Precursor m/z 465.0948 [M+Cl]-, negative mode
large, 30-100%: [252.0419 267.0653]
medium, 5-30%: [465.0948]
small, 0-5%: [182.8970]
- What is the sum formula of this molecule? C22H22O9
- What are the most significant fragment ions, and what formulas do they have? 267.0653 C16H11O4-, 252.0419 C15H8O4-
- Class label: Isoflavonoid O-glycosides
- What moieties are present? alcohol, methoxy, glycoside, benzene ring
- Library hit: Ononin
- Inferred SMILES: COc1ccc(-c2coc3cc(OC4OC(CO)C(O)C(O)C4O)ccc3c2=O)cc1
- Which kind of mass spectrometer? Orbitrap ID-X
- Collision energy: stepped or merged NCE 15/20/60
